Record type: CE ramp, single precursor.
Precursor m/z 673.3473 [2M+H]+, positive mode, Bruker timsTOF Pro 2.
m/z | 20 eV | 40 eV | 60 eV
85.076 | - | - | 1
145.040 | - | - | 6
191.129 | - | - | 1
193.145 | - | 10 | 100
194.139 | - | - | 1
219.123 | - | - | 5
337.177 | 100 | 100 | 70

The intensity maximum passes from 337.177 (C18H21N6O+) at low energy to 193.145 (C10H17N4+) at high energy.
Dominant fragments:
337.177 C18H21N6O+, 193.145 C10H17N4+
What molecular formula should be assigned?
C18H20N6O
Elucidated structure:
c12ccccc1c(C(=O)N1CCC(c3nnc4n3CCC4)CC1)n[nH]2
What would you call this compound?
3-(4-{5H,6H,7H-pyrrolo[2,1-c][1,2,4]triazol-3-yl}piperidine-1-carbonyl)-1H-indazole
